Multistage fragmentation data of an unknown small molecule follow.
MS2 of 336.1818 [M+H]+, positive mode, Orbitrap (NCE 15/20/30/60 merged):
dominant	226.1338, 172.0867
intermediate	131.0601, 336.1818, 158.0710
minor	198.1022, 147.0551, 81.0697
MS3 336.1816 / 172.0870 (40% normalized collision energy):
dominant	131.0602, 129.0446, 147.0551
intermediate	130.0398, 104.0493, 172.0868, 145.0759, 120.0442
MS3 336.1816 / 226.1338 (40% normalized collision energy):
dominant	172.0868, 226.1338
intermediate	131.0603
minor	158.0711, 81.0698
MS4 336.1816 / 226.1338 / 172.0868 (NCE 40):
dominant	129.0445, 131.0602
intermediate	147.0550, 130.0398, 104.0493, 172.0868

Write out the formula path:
C19H22N5O+, minus C9H12N2O gives C10H10N3+
C19H22N5O+, minus C5H6N2O gives C14H16N3+, minus C4H6 gives C10H10N3+
formula: C19H21N5O
smiles: Cc1cnc(OCC2CCCN(c3cnc4ccccc4n3)C2)nc1
